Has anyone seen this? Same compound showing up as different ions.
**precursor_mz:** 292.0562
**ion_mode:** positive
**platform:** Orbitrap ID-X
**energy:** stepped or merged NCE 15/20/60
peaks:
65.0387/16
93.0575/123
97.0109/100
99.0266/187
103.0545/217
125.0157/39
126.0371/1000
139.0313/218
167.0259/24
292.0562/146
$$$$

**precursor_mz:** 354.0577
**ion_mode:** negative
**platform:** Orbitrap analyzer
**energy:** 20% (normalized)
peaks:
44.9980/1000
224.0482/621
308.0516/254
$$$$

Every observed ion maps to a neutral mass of 309.0595 from 292.0562 as [M+H-H2O]+, 309.0595 from 354.0577 as [M+HCOO]-.
- Elemental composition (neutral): C15H16ClNO2S
- Write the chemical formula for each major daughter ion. from the [M+H-H2O]+ precursor, 139.0313 C8H8Cl+, 126.0371 C6H8NS+, 103.0545 C8H7+, 99.0266 C5H7S+, 97.0109 C5H5S+
- 2D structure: O=C(CCc1cccc(Cl)c1)NCC(O)c1cccs1
